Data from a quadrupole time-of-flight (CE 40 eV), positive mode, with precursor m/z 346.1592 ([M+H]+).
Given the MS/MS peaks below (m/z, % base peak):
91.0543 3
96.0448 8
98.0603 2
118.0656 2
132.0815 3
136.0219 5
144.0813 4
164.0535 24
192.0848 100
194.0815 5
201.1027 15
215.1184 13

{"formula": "C18H23N3O2S", "smiles": "Cc1cc(CN(C)C(=O)C(c2ccccc2)N2CCSCC2)no1"}
